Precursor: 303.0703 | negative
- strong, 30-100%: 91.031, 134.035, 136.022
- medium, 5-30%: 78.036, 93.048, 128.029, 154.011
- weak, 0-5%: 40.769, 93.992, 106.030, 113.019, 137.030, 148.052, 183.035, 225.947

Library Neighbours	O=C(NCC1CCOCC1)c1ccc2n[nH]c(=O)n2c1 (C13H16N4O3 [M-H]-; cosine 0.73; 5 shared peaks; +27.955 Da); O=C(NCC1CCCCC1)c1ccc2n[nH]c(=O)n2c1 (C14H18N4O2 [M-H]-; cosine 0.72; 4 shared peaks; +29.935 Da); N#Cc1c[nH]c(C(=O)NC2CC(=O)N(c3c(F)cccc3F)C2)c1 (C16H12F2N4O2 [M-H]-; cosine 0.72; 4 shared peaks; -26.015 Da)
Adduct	[M-H]-
Neutral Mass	304.0772
Candidate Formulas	C14H10F2N4O2 (+1.3 ppm), C8H21ClN4O2S2 (-6.1 ppm), C20H8N4 (+8.8 ppm); 61 CHNOPSFCl formulas within 10 ppm
Formula	C14H10F2N4O2
Rdbe	11
Smiles	O=C(Cn1nc2ccccn2c1=O)Nc1cc(F)ccc1F
Name	N-(2,5-difluorophenyl)-2-{3-oxo-2H,3H-[1,2,4]triazolo[4,3-a]pyridin-2-yl}acetamide
Instrument	Bruker timsTOF Pro 2
Collision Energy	40 eV
Ccs	166.7
